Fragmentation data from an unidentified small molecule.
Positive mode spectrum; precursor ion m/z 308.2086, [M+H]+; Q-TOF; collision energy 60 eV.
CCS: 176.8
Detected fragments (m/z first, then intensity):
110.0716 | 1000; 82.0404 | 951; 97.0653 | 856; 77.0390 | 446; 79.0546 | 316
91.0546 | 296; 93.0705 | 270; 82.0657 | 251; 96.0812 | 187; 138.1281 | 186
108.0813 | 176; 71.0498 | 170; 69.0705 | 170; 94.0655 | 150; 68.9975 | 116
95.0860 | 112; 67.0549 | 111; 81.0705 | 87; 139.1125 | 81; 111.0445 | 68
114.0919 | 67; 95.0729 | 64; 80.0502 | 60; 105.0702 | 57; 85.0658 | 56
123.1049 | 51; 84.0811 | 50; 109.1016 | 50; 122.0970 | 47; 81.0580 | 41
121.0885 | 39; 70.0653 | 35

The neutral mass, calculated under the [M+H]+ assumption, is 308.2086 - 1.0073 = 307.2013 Da.
Q: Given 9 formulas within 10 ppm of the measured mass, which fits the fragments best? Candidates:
C15H25N5O2 +1.6 ppm, 100%
C12H26FN5O3 -2.1 ppm, 40%
C13H30N3O3P -3.8 ppm, 40%
C13H24F3N5 +9.6 ppm, 67%
m/z 139.1125 -> C9H15O+ (from C15H25N5O2); no match within C13H24F3N5.
Assigned: C15H25N5O2; ppm error +1.6; rings + double bonds 6.
Main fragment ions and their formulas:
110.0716 C5H8N3+, loss of C10H18N2O2
97.0653 C6H9O+, loss of C9H17N5O
96.0812 C6H10N+, loss of C9H16N4O2
93.0705 C7H9+, loss of C8H17N5O2
91.0546 C7H7+, loss of C8H19N5O2
82.0657 C5H8N+, loss of C10H18N4O2
82.0404 C3H4N3+, loss of C12H22N2O2
79.0546 C6H7+, loss of C9H19N5O2
77.0390 C6H5+, loss of C9H21N5O2
Fragment-to-structure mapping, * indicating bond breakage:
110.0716 *Cc1cnn(CC)n1
82.0657 *C1N(*)CC1(C)C
Annotated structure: N-[(2-ethyl-2H-1,2,3-triazol-4-yl)methyl]-3,3-dimethyl-2-(oxolan-2-yl)azetidine-1-carboxamide (C15H25N5O2), CCn1ncc(CNC(=O)N2CC(C)(C)C2C2CCCO2)n1
